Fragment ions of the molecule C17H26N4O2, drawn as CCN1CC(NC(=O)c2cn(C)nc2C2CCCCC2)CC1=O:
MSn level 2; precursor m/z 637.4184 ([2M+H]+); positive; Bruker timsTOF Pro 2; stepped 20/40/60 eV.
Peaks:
Strong [above 30% of base peak]: [319.2131, 208.1448]
Medium [5-30%]: [112.0765, 191.1183]
Weak [below 5%]: [173.1067, 150.0657, 191.1285, 165.1403]
